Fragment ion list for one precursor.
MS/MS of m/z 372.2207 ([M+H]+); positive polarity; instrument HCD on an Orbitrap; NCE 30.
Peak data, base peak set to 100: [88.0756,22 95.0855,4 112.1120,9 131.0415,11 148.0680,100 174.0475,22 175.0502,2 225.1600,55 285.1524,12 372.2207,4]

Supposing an [M+H]+ ion, M works out to 372.2207 - 1.0073 = 371.2134 Da.
The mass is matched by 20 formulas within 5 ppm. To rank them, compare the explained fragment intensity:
C17H27F2N5O2 +0.4 ppm, 99%
C18H31FN3O2P -1.0 ppm, 99%
C12H28ClF2N9 +2.7 ppm, 76%
Tied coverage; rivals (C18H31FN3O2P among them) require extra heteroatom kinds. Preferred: C17H27F2N5O2, +0.4 ppm, RDBE 6.
Top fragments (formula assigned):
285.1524 C13H19F2N4O+, loss of morpholine (C4H9NO)
225.1600 C12H21N2O2+, loss of C5H7F2N3
174.0475 C6H6F2N3O+, loss of C11H22N2O
148.0680 C5H8F2N3+, loss of C12H20N2O2
131.0415 C5H5F2N2+, loss of C12H23N3O2
112.1120 C7H14N+, loss of C10H14F2N4O2
88.0756 C4H10NO+, loss of C13H18F2N4O
Compound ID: 3-{[1-(difluoromethyl)-1H-imidazol-2-yl]methyl}-1-{[1-(morpholin-4-yl)cyclohexyl]methyl}urea; molecular formula C17H27F2N5O2; SMILES O=C(NCc1nccn1C(F)F)NCC1(N2CCOCC2)CCCCC1
